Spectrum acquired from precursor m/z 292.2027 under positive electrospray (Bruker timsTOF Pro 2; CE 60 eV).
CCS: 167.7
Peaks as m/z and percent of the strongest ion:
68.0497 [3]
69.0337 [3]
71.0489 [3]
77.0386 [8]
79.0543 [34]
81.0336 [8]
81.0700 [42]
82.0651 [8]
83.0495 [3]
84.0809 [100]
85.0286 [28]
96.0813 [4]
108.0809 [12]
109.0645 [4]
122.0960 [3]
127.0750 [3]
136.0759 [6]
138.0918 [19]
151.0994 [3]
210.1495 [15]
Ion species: [M+H]+. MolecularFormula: C16H25N3O2. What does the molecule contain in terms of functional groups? amide; pyrrolidine; pyrazole. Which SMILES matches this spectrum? Cc1cnn(CC2CCCN2C(=O)CCC2CCCO2)c1.
